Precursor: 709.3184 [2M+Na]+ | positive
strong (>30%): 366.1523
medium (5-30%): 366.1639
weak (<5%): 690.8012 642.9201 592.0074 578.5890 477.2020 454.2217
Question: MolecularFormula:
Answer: C17H21N5O3
Question: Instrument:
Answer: Bruker timsTOF Pro 2
Question: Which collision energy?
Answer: 20 eV
Question: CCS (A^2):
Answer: 253.9
